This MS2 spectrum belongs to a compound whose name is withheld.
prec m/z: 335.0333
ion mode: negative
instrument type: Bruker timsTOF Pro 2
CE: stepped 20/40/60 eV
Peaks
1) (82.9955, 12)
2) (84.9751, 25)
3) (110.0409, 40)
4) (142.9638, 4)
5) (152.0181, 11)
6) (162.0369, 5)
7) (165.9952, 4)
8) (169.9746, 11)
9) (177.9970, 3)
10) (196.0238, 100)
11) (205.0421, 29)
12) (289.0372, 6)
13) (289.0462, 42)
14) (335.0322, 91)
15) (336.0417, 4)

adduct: [M-H]-
formula: C15H13FN2O2S2
smiles: O=C(Nc1cccc(F)c1)C1CSCN1C(=O)c1cccs1
name: N-(3-fluorophenyl)-3-(thiophene-2-carbonyl)-1,3-thiazolidine-4-carboxamide
